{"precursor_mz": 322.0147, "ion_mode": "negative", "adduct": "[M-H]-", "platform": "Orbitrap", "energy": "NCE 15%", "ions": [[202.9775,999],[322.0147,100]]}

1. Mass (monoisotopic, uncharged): 323.0228
2. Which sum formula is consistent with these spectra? C14H11Cl2N3O2
3. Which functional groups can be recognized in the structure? amide, urea, benzene ring, aryl chloride
4. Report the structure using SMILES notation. O=C(NNC(=O)c1ccc(Cl)cc1Cl)Nc1ccccc1
